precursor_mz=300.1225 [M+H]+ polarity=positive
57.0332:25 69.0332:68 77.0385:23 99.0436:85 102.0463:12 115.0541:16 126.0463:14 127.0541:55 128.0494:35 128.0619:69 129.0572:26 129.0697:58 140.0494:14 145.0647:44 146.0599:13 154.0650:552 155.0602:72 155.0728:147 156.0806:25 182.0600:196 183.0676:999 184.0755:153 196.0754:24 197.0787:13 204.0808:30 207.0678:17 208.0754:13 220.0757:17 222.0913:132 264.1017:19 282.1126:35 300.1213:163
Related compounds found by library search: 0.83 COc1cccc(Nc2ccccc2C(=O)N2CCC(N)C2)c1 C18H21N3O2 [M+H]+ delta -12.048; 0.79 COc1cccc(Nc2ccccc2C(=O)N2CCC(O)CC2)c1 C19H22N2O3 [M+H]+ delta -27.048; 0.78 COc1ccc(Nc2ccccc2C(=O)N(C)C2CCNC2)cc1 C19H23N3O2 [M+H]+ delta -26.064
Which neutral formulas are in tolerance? C17H17NO4 (-1.8 ppm), C8H19FN5O4P (-2.2 ppm), C8H16F3N7S (+4.1 ppm); 18 CHNOPSFCl formulas within 5 ppm
What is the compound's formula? C17H17NO4
Substructures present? alcohol, aniline nitrogen, benzene ring
Best-matching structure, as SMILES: OC1COCC(N2c3ccccc3Oc3ccccc32)C1O
Instrument: Orbitrap ID-X, MSn scans merged into one pseudo-MS2
Which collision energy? merged NCE 20/30/40/60
